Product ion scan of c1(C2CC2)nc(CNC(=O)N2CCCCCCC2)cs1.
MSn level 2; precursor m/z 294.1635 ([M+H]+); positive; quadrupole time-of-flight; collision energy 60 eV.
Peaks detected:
> 68.050 15 C4H6N+
> 69.070 9 C5H9+
> 70.995 100
> 84.081 14 C5H10N+
> 98.061 8 C5H8NO+
> 112.113 30 C7H14N+
> 114.128 10 C7H16N+
> 138.038 86 C7H8NS+
